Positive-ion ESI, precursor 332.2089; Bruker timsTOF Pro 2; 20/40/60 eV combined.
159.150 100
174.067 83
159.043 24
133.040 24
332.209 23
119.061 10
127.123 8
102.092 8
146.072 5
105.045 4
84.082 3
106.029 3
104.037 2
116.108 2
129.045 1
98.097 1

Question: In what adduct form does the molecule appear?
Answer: [M+H]+
Question: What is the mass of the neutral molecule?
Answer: 331.2008
Question: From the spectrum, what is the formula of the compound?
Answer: C17H25N5O2
Question: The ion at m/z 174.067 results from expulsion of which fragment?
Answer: C8H18N2O
Question: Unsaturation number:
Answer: 8
Question: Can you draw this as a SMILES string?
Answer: C1CN(CCOC)C(C)CN1C(=O)c1c[nH]cc1-c1cnn(C)c1
